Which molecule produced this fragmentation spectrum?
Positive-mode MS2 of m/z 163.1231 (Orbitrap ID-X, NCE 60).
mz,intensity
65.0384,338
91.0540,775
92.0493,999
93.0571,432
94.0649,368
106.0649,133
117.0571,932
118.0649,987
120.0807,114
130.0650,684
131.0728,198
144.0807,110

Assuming [M+H]+, subtracting the adduct gives 163.1231 - 1.0073 = 162.1158 Da for the neutral.
Result: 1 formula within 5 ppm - C10H14N2, +0.8 ppm, RDBE 5.
Fragment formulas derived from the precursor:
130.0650 C9H8N+, loss of CH7N
118.0649 C8H8N+, loss of C2H7N
117.0571 C8H7N+, loss of C2H8N
94.0649 C6H8N+, loss of C4H7N
93.0571 C6H7N+, loss of C4H8N
92.0493 C6H6N+, loss of C4H9N
91.0540 C7H7+, loss of C3H8N2
These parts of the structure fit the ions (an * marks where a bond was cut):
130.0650 *CCCC(*)c1cccnc1
118.0649 *CCC(*)c1cccnc1
117.0571 *CCC(*)c1cccnc1
94.0649 *C(*)c1cccnc1
The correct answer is 3-(piperidin-2-yl)pyridine, C10H14N2, SMILES C1(c2cccnc2)CCCCN1.
In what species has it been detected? Nicotiana glauca, Anabasis aphylla, Nicotiana tabacum, Duboisia myoporoides and 62 more
